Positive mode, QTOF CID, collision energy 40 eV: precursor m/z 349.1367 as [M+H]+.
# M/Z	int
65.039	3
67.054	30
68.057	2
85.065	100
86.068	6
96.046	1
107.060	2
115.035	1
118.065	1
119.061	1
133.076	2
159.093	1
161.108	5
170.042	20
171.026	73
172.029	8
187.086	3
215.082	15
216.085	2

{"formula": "C18H18F2N2O3", "smiles": "COc1cc(F)c(C(=O)N(CC2CCCO2)c2ccncc2)c(F)c1"}
